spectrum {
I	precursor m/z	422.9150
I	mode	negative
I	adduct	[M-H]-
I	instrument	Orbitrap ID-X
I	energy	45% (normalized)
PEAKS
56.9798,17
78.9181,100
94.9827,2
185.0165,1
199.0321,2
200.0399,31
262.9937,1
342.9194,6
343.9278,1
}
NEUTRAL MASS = 423.9221
FORMULA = C12H13BrN2O4S3
SMILES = CN(c1cccc(NS(=O)(=O)c2ccc(Br)s2)c1)S(C)(=O)=O
